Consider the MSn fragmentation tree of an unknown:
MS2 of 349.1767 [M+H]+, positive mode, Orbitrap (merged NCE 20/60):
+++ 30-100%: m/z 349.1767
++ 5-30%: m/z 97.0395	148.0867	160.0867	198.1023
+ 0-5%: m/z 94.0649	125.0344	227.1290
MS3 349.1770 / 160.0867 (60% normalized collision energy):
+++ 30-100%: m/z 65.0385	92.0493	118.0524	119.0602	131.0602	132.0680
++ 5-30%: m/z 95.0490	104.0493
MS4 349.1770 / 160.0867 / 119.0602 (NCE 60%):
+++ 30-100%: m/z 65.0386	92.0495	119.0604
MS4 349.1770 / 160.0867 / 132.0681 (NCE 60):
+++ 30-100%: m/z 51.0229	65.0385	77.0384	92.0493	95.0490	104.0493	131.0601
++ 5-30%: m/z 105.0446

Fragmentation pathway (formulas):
C19H21N6O+, minus C10H11N3O gives C9H10N3+, minus C2H3N gives C7H7N2+
C19H21N6O+, minus C10H11N3O gives C9H10N3+, minus CH2N gives C8H8N2+
FORMULA: C19H20N6O
SMILES: Cn1c(N2CC3CN(C(=O)c4cnccn4)CC3C2)nc2ccccc21
NAME: 1-methyl-2-[5-(pyrazine-2-carbonyl)-octahydropyrrolo[3,4-c]pyrrol-2-yl]-1H-1,3-benzodiazole
